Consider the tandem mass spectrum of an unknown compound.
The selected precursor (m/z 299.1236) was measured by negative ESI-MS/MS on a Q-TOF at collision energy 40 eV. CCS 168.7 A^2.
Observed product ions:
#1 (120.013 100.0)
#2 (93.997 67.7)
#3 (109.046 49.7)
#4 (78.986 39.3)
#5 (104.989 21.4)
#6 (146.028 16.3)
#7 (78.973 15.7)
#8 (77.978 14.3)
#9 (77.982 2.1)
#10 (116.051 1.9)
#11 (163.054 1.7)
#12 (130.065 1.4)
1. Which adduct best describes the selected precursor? [M-H]-
2. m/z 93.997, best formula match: CH4NO2S-
3. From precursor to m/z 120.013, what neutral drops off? C11H14FN
4. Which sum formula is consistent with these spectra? C14H21FN2O2S
5. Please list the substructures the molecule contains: secondary amine, sulfonamide, benzene ring, aryl fluoride
6. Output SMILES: CC(Cc1ccccc1F)NC1CC(NS(C)(=O)=O)C1
